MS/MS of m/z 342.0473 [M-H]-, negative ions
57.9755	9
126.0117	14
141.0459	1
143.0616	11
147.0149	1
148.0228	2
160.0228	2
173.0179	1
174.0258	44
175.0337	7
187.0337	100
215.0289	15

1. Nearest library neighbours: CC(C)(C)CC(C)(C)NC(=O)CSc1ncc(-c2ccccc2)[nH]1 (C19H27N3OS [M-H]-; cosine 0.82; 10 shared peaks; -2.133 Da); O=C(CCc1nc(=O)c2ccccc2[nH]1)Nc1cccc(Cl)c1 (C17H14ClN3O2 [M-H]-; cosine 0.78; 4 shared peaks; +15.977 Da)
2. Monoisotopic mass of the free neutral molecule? 343.0546
3. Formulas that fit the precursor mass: C17H14ClN3OS (-0.1 ppm), C11H13ClF3N3O4 (-0.3 ppm), C10H5F4N9O (-2.2 ppm), C9H12F3N5O4S (-4.8 ppm), C11H16Cl2F5NO (+4.9 ppm); 50 CHNOPSFCl formulas within 5 ppm
4. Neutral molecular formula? C17H14ClN3OS
5. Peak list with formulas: 215.0289 C11H7N2OS-, 187.0337 C10H7N2S-, 174.0258 C9H6N2S-
6. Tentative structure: O=C(CSc1ncc(-c2ccccc2)[nH]1)Nc1cccc(Cl)c1
7. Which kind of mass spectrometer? Orbitrap ID-X
8. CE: 60% (normalized)
